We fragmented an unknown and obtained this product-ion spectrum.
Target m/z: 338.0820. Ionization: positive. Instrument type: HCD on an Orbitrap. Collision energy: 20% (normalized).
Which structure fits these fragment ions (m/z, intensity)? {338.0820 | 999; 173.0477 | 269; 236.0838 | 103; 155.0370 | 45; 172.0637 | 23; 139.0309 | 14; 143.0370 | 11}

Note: [M+H]+ assumed; M = 338.0820 - 1.0073 = 337.0747 Da.
Accurate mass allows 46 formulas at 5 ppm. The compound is C16H17Cl2N3O (-0.4 ppm, 9 rings plus double bonds).
Diagnostic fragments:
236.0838 C13H15ClNO+, loss of C3H3ClN2
155.0370 C7H8ClN2+, loss of C9H10ClNO
ID: O=C(CCc1cccc(Cl)c1)N1CC(Cn2cc(Cl)cn2)C1  FORMULA: C16H17Cl2N3O
